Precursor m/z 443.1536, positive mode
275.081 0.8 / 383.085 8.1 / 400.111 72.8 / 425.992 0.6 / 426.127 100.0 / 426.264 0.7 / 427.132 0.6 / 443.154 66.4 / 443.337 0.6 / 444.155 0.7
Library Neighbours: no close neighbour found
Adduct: [M+H]+
Neutral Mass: 442.1463
Candidate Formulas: C25H22N4O2S (-0.1 ppm), C19H27ClF4N2OS (-1.2 ppm), C16H28ClF5N2O2S (-3.8 ppm), C24H27ClN2O2S (-4.2 ppm); 128 CHNOPSFCl formulas within 5 ppm
Formula: C25H22N4O2S
Groups: amide; tertiary amine; benzene ring; pyridine; thiophene
Smiles: CN1CCc2c(sc(NC(=O)c3cc(-c4ccccc4)nc4ccccc34)c2C(N)=O)C1
Instrument: Orbitrap ID-X
Collision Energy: NCE 20
